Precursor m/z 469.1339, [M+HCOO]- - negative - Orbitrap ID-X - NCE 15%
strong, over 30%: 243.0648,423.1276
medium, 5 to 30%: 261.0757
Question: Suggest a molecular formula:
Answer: C20H24O10
Question: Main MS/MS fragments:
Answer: 423.1276 C20H23O10-; 261.0757 C14H13O5-; 243.0648 C14H11O4-
Question: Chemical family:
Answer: Furanocoumarins
Question: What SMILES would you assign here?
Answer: CC(C)(O)C1Oc2cc3oc(=O)ccc3cc2C1OC1OC(CO)C(O)C(O)C1O
